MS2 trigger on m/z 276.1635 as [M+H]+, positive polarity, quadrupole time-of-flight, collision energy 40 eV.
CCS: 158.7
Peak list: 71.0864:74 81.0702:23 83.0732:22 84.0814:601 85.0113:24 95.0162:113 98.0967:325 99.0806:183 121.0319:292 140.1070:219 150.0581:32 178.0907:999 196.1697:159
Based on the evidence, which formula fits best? C13H25NO3S. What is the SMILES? CC(CS(C)(=O)=O)N(C(=O)CC(C)(C)C)C1CC1. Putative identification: N-cyclopropyl-N-(1-methanesulfonylpropan-2-yl)-3,3-dimethylbutanamide.
